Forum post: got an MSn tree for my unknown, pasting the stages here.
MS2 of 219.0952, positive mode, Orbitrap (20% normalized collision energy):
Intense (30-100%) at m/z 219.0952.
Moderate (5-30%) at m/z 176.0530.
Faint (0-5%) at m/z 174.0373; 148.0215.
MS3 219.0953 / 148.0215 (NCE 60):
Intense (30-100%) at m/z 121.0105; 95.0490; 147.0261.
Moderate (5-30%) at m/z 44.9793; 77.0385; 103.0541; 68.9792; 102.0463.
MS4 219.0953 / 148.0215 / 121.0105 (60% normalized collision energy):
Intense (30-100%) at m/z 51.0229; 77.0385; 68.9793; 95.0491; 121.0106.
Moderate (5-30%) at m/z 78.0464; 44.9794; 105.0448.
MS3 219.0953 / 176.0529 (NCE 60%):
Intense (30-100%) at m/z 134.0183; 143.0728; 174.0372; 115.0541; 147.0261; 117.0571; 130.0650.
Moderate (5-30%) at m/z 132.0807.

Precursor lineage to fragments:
C12H15N2S+, minus C4H9N gives C8H6NS+, minus CHN gives C7H5S+
C12H15N2S+, minus C2H5N gives C10H10NS+
Ion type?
[M+H]+
Molecular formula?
C12H14N2S
Proposed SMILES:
c1cc(N2CCNCC2)c2ccsc2c1
